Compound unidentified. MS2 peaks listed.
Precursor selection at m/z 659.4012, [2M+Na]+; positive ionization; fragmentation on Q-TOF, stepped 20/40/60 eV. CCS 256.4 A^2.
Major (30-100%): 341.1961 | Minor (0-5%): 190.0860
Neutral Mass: 318.2056
Formula: C17H26N4O2
Rdbe: 7
Groups: amide, pyridine, piperidine
Smiles: CCC(=O)N1CCCC(C(=O)N(C)c2cccnc2N(C)C)C1
